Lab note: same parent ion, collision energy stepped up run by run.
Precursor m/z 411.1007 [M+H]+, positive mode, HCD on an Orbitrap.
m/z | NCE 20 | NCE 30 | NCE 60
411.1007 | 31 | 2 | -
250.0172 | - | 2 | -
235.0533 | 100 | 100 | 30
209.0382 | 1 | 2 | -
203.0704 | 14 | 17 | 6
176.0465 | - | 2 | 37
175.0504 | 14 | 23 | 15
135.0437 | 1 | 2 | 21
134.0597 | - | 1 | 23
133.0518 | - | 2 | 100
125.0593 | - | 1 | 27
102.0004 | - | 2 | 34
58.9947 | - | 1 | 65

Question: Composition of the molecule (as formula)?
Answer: C21H18N2O5S
Question: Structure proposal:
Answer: COc1cccc(-c2nnc(SCCOc3ccc4c(C)cc(=O)oc4c3)o2)c1
